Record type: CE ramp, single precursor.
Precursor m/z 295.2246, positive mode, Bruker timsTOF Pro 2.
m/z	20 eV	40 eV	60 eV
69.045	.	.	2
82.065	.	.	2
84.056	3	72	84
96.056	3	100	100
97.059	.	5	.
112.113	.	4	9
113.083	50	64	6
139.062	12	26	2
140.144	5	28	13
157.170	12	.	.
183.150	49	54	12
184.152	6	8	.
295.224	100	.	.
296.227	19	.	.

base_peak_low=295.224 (C14H27N6O+); base_peak_high=96.056 (C4H6N3+)
- Which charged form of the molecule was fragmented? [M+H]+
- What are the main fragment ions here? 183.150 C10H19N2O+; 157.170 C9H21N2+; 140.144 C9H18N+; 139.062 C5H7N4O+; 113.083 C4H9N4+; 96.056 C4H6N3+; 84.056 C3H6N3+
- Formula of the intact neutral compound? C14H26N6O
- Structure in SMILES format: CCN1CCC(CCNC(=O)NCc2ncnn2C)CC1
- Which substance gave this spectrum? 1-[2-(1-ethylpiperidin-4-yl)ethyl]-3-[(1-methyl-1H-1,2,4-triazol-5-yl)methyl]urea
